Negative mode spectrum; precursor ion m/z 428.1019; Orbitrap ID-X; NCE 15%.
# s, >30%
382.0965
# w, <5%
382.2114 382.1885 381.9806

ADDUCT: [M+HCOO]-
NEUTRAL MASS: 383.1037
FORMULA: C20H18ClN3O3
FRAGMENTS: 382.0965 C20H17ClN3O3-
GROUPS: amide; carbamate; benzene ring; indole; aryl chloride
SMILES: CC(NC(=O)c1cc2cc(Cl)ccc2[nH]1)c1cccc(N2CCOC2=O)c1
